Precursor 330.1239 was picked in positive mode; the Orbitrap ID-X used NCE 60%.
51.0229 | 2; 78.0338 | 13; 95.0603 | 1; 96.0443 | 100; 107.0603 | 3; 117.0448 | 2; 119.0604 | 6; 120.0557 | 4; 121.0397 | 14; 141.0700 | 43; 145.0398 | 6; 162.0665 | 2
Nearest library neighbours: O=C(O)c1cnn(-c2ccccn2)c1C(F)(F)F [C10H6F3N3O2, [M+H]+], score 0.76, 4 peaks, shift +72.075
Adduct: [M+H]+
Possible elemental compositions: C20H15N3O2 (+0.6 ppm), C10H13F2N9O2 (+1.8 ppm), C14H21Cl2N5 (-2.4 ppm), C11H24ClN3O4S (-3.0 ppm); 30 CHNOPSFCl formulas within 5 ppm
Anyone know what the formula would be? C20H15N3O2
Formula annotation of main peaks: 145.0398 C8H5N2O+; 141.0700 C11H9+; 119.0604 C7H7N2+; 78.0338 C5H4N+
Substructures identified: amide, benzene ring, pyridine
Proposed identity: 2-(NAPHTHALEN-1-YL)-N-[3-(PYRIDIN-2-YL)-1,2-OXAZOL-5-YL]ACETAMIDE
Deduced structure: c1ccc2c(CC(=O)Nc3cc(-c4ccccn4)no3)cccc2c1
